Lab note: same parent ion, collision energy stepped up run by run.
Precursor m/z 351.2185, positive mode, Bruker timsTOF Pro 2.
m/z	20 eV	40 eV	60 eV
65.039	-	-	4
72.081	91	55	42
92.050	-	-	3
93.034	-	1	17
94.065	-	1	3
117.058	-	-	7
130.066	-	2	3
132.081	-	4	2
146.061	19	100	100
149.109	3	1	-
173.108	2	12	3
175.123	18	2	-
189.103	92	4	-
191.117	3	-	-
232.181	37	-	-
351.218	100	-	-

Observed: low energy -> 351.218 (C21H27N4O+) base peak; high energy -> 146.061 (C9H8NO+) base peak.
- How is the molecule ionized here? [M+H]+
- Assign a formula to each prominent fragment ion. 232.181 C14H22N3+, 189.103 C11H13N2O+, 175.123 C11H15N2+, 173.108 C11H13N2+, 146.061 C9H8NO+, 72.081 C4H10N+
- Assigned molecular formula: C21H26N4O
- What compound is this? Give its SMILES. CN(CC1CCN(C)C1c1cccnc1)C(C)c1nc2ccccc2o1
